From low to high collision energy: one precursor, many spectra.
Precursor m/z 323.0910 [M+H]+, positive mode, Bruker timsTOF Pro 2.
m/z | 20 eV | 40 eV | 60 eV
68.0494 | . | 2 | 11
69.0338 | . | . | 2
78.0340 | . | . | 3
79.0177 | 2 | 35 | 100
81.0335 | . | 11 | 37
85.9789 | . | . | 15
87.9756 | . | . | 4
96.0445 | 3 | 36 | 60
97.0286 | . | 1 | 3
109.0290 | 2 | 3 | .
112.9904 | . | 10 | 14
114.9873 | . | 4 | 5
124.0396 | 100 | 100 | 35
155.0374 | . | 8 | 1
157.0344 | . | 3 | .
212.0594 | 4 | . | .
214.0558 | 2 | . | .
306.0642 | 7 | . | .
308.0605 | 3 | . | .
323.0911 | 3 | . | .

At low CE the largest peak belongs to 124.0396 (C6H6NO2+); by high CE, 79.0177 (C5H3O+) is largest.
FRAGMENTS: 124.0396 C6H6NO2+; 112.9904 C4H2ClN2+; 96.0445 C5H6NO+; 81.0335 C5H5O+; 79.0177 C5H3O+; 68.0494 C4H6N+
FORMULA: C14H15ClN4O3
SMILES: CC(C)c1ncc(Cl)c(C(=O)NCc2ccc(C(N)=O)o2)n1
